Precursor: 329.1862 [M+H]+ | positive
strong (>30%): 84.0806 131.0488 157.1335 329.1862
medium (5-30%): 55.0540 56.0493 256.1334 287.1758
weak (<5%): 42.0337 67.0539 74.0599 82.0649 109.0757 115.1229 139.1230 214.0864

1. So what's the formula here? C19H24N2O3
2. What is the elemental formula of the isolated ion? C19H25N2O3+
3. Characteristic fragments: 84.0806 = tetrahydropyridinium (piperidine type)
4. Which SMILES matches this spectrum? CC(=O)N(C)C1CCN(C(=O)CCc2cc3ccccc3o2)CC1
5. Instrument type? Orbitrap ID-X
6. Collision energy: merged NCE 20/30/60
